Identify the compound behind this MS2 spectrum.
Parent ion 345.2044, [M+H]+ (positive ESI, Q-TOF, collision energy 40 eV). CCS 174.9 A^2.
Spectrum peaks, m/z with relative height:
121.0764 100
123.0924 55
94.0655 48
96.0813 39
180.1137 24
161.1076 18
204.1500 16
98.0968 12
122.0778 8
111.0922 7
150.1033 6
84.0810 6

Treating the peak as [M+H]+ leaves a neutral of 345.2044 - 1.0073 = 344.1971 Da.
Got 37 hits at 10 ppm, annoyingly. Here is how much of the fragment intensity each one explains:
C17H24N6O2 +3.0 ppm, 98%
C12H25ClN10 +5.5 ppm, 98%
C12H22F2N10 -7.5 ppm, 100%
Spectrum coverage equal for C17H24N6O2 and C12H22F2N10. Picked C17H24N6O2, +3.0 ppm, RDBE 9.
Fragment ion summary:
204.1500 C12H18N3+, loss of C5H7N3O2
180.1137 C9H14N3O+, loss of C8H11N3O
161.1076 C10H13N2+, loss of C7H12N4O2
123.0924 C7H11N2+, loss of C10H14N4O2
121.0764 C7H9N2+, loss of C10H16N4O2
111.0922 C6H11N2+, loss of C11H14N4O2
98.0968 C6H12N+, loss of C11H13N5O2
96.0813 C6H10N+, loss of C11H15N5O2
94.0655 C6H8N+, loss of C11H17N5O2
We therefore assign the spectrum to CCc1ncc(CNC2CCCCN(Cc3nc(C)no3)C2=O)cn1, a compound of formula C17H24N6O2.
